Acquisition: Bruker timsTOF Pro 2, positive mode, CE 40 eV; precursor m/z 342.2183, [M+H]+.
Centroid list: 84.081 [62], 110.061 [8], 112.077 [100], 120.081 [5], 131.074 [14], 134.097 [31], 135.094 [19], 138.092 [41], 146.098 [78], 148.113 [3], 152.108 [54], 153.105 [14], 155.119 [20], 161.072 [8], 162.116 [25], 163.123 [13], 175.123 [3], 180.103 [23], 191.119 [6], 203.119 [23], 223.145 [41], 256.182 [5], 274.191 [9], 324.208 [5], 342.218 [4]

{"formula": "C20H27N3O2", "smiles": "c12ccccc1N(C)CCN(C(=O)C1CCCN(C(=O)C3CC3)C1)C2"}
